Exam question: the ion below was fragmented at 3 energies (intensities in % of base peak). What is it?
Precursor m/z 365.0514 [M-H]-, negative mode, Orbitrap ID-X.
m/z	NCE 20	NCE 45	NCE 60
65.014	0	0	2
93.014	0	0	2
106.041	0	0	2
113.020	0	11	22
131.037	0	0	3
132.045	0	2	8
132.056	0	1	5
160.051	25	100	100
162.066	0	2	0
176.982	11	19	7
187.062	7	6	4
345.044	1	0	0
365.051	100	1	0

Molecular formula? C15H12F2N4O3S
Structure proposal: O=c1c2c(nc3cc[nH]n13)CCN(S(=O)(=O)c1cc(F)cc(F)c1)C2
